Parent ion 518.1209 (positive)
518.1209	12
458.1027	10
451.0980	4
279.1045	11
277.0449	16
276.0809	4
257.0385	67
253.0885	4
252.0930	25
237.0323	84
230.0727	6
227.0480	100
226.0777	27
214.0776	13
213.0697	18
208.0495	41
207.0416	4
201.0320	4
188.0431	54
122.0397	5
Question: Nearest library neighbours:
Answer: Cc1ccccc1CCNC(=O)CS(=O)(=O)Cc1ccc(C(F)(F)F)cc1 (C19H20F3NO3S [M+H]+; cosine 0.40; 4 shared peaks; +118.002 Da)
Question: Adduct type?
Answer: [M+H]+
Question: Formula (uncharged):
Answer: C25H14F7N5
Question: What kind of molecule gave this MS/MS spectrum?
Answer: Diazines / Pyridazines and derivatives
Question: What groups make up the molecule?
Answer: benzene ring, pyridine, imidazole, trifluoromethyl, aryl fluoride
Question: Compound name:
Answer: Tegobuvir
Question: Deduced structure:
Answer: Fc1ccccc1-c1nc2ccn(Cc3ccc(-c4ccc(C(F)(F)F)cc4C(F)(F)F)nn3)cc-2n1
Question: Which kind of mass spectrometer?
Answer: Orbitrap ID-X
Question: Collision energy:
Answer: NCE 60%
